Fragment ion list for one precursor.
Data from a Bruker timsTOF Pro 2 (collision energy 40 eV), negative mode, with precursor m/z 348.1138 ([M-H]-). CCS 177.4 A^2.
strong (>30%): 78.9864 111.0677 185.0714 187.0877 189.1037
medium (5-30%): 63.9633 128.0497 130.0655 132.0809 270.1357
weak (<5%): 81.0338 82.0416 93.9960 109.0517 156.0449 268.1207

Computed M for [M-H]-: 348.1138 + 1.0073 = 349.1211
Formula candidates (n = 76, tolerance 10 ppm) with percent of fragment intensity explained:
C15H19N5O3S +0.6 ppm, 100%
C8H25ClN7O2PS -1.7 ppm, 92%
C12H20FN5O4S -2.7 ppm, 100%
C13H24N3O4PS -4.1 ppm, 93%
Coverage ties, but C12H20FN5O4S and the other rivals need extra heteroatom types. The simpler C15H19N5O3S is right (+0.6 ppm; RDBE 9).
Consistent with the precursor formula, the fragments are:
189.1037 C11H13N2O-, loss of C4H5N3O2S
187.0877 C11H11N2O-, loss of C4H7N3O2S
130.0655 C9H8N-, loss of C6H10N4O3S
111.0677 C4H7N4-, loss of C11H11NO3S
78.9864 CH3O2S-, loss of C14H15N5O
Here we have 2-methanesulfonyl-N-methyl-N-[(4H-1,2,4-triazol-3-yl)methyl]-1,2,3,4-tetrahydroisoquinoline-3-carboxamide, C15H19N5O3S, whose SMILES is CN(Cc1nnc[nH]1)C(=O)C1Cc2ccccc2CN1S(C)(=O)=O.
